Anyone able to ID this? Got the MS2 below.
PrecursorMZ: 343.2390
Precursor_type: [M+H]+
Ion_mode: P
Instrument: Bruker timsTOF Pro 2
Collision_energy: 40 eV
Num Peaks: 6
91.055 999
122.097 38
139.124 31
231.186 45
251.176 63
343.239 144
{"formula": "C21H30N2O2", "smiles": "O=C(C1CCOCC1)N1CCC2(CCN(Cc3ccccc3)CC2)C1"}
